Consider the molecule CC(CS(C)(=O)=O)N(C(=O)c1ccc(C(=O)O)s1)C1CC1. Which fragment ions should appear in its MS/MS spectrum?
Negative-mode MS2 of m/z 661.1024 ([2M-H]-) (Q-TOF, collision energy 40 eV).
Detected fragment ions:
(78.9865; 2); (166.0326; 10); (202.0550; 4); (286.0580; 100)
CCS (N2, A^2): 243.5
